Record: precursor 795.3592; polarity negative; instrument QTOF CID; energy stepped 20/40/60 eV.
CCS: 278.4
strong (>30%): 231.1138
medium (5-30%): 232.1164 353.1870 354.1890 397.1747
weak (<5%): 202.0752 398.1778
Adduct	[2M-H]-
Formula	C22H26N2O5
Smiles	CCC1(c2ccc(NC(=O)C3(C(=O)O)CC4(CCC4)C3)cc2)CCC(=O)NC1=O
Name	2-{[4-(3-ethyl-2,6-dioxopiperidin-3-yl)phenyl]carbamoyl}spiro[3.3]heptane-2-carboxylic acid
